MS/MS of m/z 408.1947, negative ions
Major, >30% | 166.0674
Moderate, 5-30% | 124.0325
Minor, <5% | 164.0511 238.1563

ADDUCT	[M+HCOO]-
FORMULA	C19H26FN3O3
FRAGMENTS	238.1563 C12H20N3O2-, 166.0674 C9H9FNO-
RDBE	8
SMILES	O=C(NC1CCOC1C1CCNCC1)N1CCOc2cc(F)ccc2C1
NAME	rac-8-fluoro-N-[(2R,3S)-2-(piperidin-4-yl)oxolan-3-yl]-2,3,4,5-tetrahydro-1,4-benzoxazepine-4-carboxamide
INSTRUMENT	Bruker timsTOF Pro 2
COLLISION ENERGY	40 eV
CCS	193.9
